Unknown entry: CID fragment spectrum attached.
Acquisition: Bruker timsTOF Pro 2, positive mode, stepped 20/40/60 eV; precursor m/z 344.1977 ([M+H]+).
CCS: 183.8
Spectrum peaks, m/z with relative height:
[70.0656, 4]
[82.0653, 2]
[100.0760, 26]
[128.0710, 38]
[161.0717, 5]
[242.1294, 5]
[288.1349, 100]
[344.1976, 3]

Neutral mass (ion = [M+H]+): 344.1977 - 1.0073 = 343.1904 Da.
39 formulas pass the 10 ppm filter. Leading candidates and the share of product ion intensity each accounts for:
C10H27FN7O3P +2.1 ppm, 100%
C19H25N3O3 +2.4 ppm, 100%
C13H26N7O2P +5.4 ppm, 100%
Tied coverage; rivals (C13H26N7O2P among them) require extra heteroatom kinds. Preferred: C19H25N3O3, +2.4 ppm, RDBE 9.
Interpretation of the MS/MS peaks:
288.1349 C15H18N3O3+, loss of butene (C4H8)
242.1294 C14H16N3O+, loss of C5H10O2
161.0717 C9H9N2O+, loss of C10H17NO2
128.0710 C6H10NO2+, loss of C13H16N2O
100.0760 C5H10NO+, loss of C14H16N2O2
So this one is tert-butyl (2S)-1-[(3-methyl-4-oxo-3,4-dihydroquinazolin-2-yl)methyl]pyrrolidine-2-carboxylate, C19H25N3O3, with SMILES O=C(OC(C)(C)C)C1CCCN1Cc1nc2ccccc2c(=O)n1C.
